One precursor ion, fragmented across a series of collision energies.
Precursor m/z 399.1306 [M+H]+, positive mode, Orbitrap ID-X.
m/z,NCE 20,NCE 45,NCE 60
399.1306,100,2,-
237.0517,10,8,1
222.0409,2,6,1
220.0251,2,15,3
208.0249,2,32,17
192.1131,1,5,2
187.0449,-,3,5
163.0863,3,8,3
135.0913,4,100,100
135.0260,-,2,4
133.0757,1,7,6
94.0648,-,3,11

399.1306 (C20H23N4OS2+) rules the low-energy spectrum, and 135.0913 (C8H11N2+) rules the high-energy one.
fragments	220.0251 C11H10NS2+, 208.0249 C10H10NS2+, 135.0913 C8H11N2+, 94.0648 C6H8N+
formula	C20H22N4OS2
smiles	Cc1nc(-c2cc3c(s2)CCN(C(=O)C2CCc4cnn(C)c4C2)C3)cs1
